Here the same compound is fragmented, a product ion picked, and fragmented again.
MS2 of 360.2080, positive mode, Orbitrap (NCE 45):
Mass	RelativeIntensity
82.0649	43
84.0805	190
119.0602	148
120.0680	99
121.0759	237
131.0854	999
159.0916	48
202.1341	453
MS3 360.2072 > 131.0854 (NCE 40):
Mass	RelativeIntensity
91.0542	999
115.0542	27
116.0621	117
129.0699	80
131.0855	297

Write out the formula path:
C23H26N3O+ -(C13H15N3O)-> C10H11+
ADDUCT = [M+H]+
FORMULA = C23H25N3O
NAME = 4-{1H-pyrrolo[2,3-b]pyridin-3-yl}-1-(1,2,3,4-tetrahydronaphthalene-1-carbonyl)piperidine
SMILES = O=C(C1CCCc2ccccc21)N1CCC(c2c[nH]c3ncccc23)CC1
